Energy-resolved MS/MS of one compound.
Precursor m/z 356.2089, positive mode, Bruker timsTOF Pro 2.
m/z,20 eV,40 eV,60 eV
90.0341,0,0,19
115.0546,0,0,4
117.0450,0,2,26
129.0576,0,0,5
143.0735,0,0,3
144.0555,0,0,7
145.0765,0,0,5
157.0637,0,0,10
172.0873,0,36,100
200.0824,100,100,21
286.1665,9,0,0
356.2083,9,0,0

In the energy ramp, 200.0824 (C11H10N3O+) starts as the base peak and 172.0873 (C10H10N3+) ends as it.
Q: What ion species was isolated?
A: [M+H]+
Q: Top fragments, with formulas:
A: 200.0824 C11H10N3O+, 172.0873 C10H10N3+, 117.0450 C7H5N2+, 90.0341 C6H4N+
Q: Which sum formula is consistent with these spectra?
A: C19H25N5O2
Q: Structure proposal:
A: CCc1nc(-c2ccc(C(=O)N3CCN(C(=O)C(C)C)CC3)cc2)n[nH]1
